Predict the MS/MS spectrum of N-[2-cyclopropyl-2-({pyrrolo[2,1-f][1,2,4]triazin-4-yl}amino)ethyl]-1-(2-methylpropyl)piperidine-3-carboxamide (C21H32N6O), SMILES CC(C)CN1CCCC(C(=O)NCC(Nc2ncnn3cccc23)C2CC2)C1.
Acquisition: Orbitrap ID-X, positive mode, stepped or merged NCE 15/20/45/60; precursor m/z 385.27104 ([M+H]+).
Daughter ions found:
strong (>30%): 385.27051 168.13826 140.14322 100.11180 84.08046
medium (5-30%): 251.21146 135.06633 98.09614 67.05392 57.06963 56.04927 44.04932
